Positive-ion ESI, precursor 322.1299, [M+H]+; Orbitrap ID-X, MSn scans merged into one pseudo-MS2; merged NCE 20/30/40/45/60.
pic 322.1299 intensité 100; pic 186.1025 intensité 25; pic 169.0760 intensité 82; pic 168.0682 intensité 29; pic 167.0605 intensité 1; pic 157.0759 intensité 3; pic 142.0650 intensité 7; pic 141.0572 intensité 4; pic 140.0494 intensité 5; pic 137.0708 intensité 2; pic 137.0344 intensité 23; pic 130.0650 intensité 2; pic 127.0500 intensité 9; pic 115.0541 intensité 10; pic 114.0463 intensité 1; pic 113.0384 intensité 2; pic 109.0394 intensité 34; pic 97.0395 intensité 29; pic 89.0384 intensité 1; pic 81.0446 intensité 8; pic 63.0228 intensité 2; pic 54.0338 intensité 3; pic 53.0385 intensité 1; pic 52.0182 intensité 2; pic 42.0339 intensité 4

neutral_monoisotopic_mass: 321.1226
Which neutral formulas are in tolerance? C17H15N5O2 (+0.2 ppm), C9H16F5N5O2 (+0.6 ppm), C11H20ClF4N3O (-1.5 ppm), C14H16FN5O3 (-3.4 ppm), C14H21F2NO3S (+5.0 ppm); 23 CHNOPSFCl formulas within 5 ppm
Neutral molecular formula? C17H15N5O2
Precursor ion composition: C17H16N5O2+
Major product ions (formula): 186.1025 C11H12N3+; 169.0760 C11H9N2+; 168.0682 C11H8N2+; 140.0494 C10H6N+; 137.0344 C6H5N2O2+; 109.0394 C5H5N2O+; 97.0395 C4H5N2O+; 81.0446 C4H5N2+
Substructure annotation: amide, pyridine
Deduced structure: O=C(Cn1ncccc1=O)NCc1cccnc1-c1cccnc1
